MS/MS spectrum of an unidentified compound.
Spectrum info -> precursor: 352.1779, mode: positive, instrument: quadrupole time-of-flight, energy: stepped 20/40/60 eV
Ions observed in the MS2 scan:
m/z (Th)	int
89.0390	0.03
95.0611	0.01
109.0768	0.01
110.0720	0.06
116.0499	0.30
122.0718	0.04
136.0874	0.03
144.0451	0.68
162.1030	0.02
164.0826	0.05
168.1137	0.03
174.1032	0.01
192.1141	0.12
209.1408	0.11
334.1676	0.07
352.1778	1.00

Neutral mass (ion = [M+H]+): 352.1779 - 1.0073 = 351.1706 Da.
Of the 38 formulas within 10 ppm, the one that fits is C19H21N5O2 (+3.1 ppm, RDBE 12).
Main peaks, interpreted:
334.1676 C19H20N5O+, loss of water (H2O)
209.1408 C10H17N4O+, loss of C9H5NO
192.1141 C10H14N3O+, loss of C9H8N2O
164.0826 C8H10N3O+, loss of C11H12N2O
144.0451 C9H6NO+, loss of C10H16N4O
116.0499 C8H6N+, loss of C11H16N4O2
110.0720 C5H8N3+, loss of C14H14N2O2
We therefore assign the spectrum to Cc1nccc(NC2COCCC2NC(=O)c2ccc3cc[nH]c3c2)n1, a compound of formula C19H21N5O2.
